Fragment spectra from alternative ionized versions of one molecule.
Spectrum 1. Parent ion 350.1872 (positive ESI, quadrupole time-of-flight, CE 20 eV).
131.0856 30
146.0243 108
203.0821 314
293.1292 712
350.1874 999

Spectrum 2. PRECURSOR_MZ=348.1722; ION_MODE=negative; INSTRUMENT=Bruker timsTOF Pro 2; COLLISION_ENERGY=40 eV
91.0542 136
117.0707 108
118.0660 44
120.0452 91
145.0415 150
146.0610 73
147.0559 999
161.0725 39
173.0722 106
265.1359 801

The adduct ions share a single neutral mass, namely 349.1799 from 350.1872 as [M+H]+; 349.1795 from 348.1722 as [M-H]-.
Assigned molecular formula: C21H23N3O2. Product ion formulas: from the [M-H]- precursor, 265.1359 C17H17N2O-, 147.0559 C8H7N2O-, 145.0415 C8H5N2O-, 117.0707 C9H9-, 91.0542 C7H7-. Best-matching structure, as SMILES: O=C(Nc1cccc(C(=O)N2CC(Cc3ccccc3)C2)c1)NC1CC1. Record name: 1-[3-(3-benzylazetidine-1-carbonyl)phenyl]-3-cyclopropylurea.
